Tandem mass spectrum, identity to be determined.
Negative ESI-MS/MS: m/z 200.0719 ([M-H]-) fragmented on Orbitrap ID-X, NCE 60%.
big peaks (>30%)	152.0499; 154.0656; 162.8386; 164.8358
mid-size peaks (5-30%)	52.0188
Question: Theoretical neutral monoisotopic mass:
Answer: 201.0790
Question: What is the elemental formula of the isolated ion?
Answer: C12H10NO2-
Question: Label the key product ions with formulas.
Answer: 154.0656 C11H8N-; 152.0499 C11H6N-; 52.0188 C3H2N-
Question: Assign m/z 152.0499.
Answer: C11H6N-
Question: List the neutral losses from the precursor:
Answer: CH2O2 (formic acid (or H2O + CO)) to 154.0656
Question: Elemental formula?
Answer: C12H11NO2
Question: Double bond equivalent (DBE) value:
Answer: 8
Question: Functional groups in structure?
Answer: carboxylic acid; nitrile; benzene ring
Question: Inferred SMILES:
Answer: N#CC1(C(=O)O)CCc2ccccc2C1
